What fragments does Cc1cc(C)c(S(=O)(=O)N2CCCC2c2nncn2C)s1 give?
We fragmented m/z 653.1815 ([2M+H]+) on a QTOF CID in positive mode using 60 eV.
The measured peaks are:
84.0566|0.067
111.0257|0.039
127.0211|0.078
174.9888|1.000
Collision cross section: 241.4
